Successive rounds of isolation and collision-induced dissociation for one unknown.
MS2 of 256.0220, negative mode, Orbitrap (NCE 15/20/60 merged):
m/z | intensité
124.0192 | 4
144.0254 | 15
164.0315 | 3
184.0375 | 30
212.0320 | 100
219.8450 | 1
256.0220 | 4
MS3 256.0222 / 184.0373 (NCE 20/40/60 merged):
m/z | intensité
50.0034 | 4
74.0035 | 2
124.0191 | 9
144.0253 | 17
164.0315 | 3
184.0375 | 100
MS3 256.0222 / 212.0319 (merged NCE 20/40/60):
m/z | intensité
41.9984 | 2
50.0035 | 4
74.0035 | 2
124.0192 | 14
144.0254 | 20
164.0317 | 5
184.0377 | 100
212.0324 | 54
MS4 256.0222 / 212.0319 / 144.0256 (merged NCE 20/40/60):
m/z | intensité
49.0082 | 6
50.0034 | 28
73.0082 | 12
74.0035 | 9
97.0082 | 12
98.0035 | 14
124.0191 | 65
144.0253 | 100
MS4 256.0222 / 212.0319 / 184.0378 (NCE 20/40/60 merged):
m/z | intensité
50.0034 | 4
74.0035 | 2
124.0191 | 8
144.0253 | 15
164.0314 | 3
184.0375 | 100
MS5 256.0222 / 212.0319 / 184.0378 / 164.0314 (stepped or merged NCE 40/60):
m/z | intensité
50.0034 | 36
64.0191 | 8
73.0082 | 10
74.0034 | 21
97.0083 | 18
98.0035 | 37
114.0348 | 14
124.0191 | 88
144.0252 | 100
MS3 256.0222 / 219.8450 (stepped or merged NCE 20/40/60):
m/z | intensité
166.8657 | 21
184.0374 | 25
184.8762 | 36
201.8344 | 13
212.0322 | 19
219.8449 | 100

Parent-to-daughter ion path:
C11H5F3NO3-, minus C2O3 gives C9H5F3N-
C11H5F3NO3-, minus CO2 gives C10H5F3NO-, minus CO gives C9H5F3N-, minus FH gives C9H4F2N-
1. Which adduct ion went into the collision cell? [M-H]-
2. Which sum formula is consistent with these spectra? C11H6F3NO3
3. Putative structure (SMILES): O=C(O)c1ncoc1-c1cccc(C(F)(F)F)c1
